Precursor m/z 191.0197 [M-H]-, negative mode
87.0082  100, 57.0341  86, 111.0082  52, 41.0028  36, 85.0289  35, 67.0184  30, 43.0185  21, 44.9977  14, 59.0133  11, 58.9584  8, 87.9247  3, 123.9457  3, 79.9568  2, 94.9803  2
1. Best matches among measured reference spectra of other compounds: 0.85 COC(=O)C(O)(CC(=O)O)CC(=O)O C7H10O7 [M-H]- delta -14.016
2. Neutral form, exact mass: 192.0270
3. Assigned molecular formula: C6H8O7
4. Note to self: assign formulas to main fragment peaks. 111.0082 C5H3O3-; 87.0082 C3H3O3-; 57.0341 C3H5O-
5. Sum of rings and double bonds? 3
6. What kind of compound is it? Organic acids and derivatives > Carboxylic acids and derivatives > Tricarboxylic acids and derivatives
7. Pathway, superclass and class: Fatty acids / Fatty Acids and Conjugates / Hydroxy fatty acids
8. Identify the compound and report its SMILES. O=C(O)CC(O)(CC(=O)O)C(=O)O
9. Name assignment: citric acid
10. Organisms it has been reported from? Caenorhabditis elegans, Aronia melanocarpa, Vaccinium macrocarpon, among others
11. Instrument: Orbitrap ID-X
12. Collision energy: 60% (normalized)
